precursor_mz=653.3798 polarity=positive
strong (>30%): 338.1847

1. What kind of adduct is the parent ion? [2M+Na]+
2. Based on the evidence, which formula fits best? C18H25N3O2
3. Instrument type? Bruker timsTOF Pro 2
4. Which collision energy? 20 eV
5. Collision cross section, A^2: 256.6
